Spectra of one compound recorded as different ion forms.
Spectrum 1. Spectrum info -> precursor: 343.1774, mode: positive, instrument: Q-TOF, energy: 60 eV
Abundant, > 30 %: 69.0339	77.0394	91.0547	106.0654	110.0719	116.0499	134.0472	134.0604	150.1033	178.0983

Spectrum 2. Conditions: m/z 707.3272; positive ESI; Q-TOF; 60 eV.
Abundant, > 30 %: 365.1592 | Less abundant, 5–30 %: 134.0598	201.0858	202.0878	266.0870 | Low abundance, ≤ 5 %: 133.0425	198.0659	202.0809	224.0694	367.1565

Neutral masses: 342.1701 from 343.1774 as [M+H]+; 342.1690 from 707.3272 as [2M+Na]+.
1. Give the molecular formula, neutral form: C18H22N4O3
2. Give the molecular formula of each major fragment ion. from the [2M+Na]+ precursor, 365.1592 C18H22N4NaO3+; 198.0659 C11H8N3O+; 134.0598 C8H8NO+
3. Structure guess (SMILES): CC(=O)NC(C)(C)c1noc(-c2ccccc2N(C)C(=O)C2CC2)n1
